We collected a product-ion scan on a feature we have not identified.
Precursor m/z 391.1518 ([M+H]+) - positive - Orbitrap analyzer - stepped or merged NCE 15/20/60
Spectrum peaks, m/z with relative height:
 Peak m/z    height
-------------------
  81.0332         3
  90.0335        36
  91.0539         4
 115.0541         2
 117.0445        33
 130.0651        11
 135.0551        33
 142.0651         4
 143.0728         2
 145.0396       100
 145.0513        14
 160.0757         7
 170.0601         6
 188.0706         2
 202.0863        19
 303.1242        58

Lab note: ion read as [M+H]+, so M = 391.1518 - 1.0073 = 390.1445 Da.
Got 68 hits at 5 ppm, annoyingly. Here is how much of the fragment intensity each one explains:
C12H20ClFN10O2 +0.5 ppm, 98%
C13H24ClN8O2P -0.8 ppm, 98%
C11H20FN10O3P +1.0 ppm, 100%
C20H18N6O3 +1.2 ppm, 100%
C17H19FN6O4 -1.7 ppm, 100%
Equal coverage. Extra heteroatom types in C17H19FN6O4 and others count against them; C20H18N6O3 stands (+1.2 ppm, RDBE 15).
Top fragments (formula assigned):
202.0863 C12H12NO2+, loss of C8H7N5O
170.0601 C11H8NO+, loss of C9H11N5O2
160.0757 C10H10NO+, loss of C10H9N5O2
145.0513 C7H5N4+, loss of C13H14N2O3
142.0651 C10H8N+, loss of C10H11N5O3
130.0651 C9H8N+, loss of C11H11N5O3; indolylmethyl (quinolinium)
90.0335 C6H4N+, loss of C14H15N5O3
Cleaved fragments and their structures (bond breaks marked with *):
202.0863 *C(Cc1c[nH]c2ccccc12)C(=O)OC
170.0601 *C(=O)C(*)Cc1c[nH]c2ccccc12
145.0513 *c1cccc(-n2cnnn2)c1
142.0651 *C(*)Cc1c[nH]c2ccccc12
Spectrum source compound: COC(=O)C(Cc1c[nH]c2ccccc12)NC(=O)c1cccc(-n2cnnn2)c1, C20H18N6O3.
Chemotaxonomic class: Benzoic acids and derivatives
